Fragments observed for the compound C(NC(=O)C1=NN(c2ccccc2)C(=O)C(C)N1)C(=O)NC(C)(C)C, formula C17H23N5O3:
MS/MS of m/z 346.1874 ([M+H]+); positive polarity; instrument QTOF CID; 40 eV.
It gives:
# M/Z,Height
69.0449,2
83.0607,12
92.0501,3
97.0400,4
126.0670,100
131.0865,4
146.0609,6
154.0617,3
160.0875,7
245.1032,16
Ion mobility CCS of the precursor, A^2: 189.4
